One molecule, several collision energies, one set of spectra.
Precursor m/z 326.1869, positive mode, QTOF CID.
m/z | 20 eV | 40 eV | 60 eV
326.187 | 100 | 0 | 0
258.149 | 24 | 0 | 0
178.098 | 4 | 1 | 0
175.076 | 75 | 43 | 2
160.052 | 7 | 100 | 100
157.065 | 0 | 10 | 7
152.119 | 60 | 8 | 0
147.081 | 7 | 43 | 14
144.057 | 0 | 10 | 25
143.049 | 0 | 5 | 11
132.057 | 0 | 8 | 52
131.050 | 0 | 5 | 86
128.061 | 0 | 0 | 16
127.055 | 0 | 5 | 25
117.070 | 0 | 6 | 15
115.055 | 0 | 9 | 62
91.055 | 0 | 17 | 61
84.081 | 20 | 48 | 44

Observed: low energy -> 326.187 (C19H24N3O2+) base peak; high energy -> 160.052 (C8H6N3O+) base peak.
{"adduct": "[M+H]+", "fragments": "258.149 C16H20NO2+, 175.076 C11H11O2+, 160.052 C8H6N3O+, 157.065 C11H9O+, 152.119 C8H14N3+, 147.081 C10H11O+, 144.057 C8H6N3+, 143.049 C10H7O+", "formula": "C19H23N3O2", "smiles": "COc1ccccc1C1CC1C(=O)N1CCCC(n2cccn2)C1"}
